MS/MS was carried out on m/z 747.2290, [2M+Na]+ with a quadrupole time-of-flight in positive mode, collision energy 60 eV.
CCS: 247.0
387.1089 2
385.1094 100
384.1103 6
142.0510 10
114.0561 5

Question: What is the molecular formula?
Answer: C14H17F3N4O4
Question: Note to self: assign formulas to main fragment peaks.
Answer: 385.1094 C14H17F3N4NaO4+; 114.0561 C5H8NO2+
Question: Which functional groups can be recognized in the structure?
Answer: amide; lactam; morpholine; pyrrolidine; trifluoromethyl
Question: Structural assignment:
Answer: Cc1noc(C2(C(F)(F)F)CCN(C(=O)CN3CCOCC3=O)C2)n1
Question: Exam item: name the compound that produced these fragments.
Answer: 4-{2-[3-(3-methyl-1,2,4-oxadiazol-5-yl)-3-(trifluoromethyl)pyrrolidin-1-yl]-2-oxoethyl}morpholin-3-one
